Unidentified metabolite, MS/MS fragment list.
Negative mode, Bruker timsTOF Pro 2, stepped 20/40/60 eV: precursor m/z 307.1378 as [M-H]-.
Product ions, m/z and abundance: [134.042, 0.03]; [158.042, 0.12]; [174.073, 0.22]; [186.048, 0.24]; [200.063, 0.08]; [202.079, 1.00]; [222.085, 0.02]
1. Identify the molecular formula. C15H18F2N4O
2. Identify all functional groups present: urea, benzene ring, pyrazole, aryl fluoride
3. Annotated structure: N(C(=O)NC(C)C)c1c(C)cnn1Cc1cc(F)ccc1F
